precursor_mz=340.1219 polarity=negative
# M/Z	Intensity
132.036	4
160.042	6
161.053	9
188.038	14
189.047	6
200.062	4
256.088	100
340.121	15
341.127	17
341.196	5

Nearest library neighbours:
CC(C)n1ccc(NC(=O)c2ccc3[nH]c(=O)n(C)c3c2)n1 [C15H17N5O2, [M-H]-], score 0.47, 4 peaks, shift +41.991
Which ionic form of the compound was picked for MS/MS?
[M-H]-
Formula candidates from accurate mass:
C10H21F5N3O2P (+0.1 ppm), C17H16FN5O2 (+1.1 ppm), C8H19F4N5O5 (-9.0 ppm); 53 CHNOPSFCl formulas within 10 ppm
Chemical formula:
C17H16FN5O2
Elemental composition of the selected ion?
C17H15FN5O2-
Fragment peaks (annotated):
200.062 C11H7FN3-, 189.047 C10H6FN2O-, 161.053 C9H6FN2-
Structure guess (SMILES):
Cc1noc(C2CCN(C(=O)c3c[nH]nc3-c3ccc(F)cc3)C2)n1
Which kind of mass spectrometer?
Bruker timsTOF Pro 2
Which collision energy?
40 eV
Collision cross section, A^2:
208.9
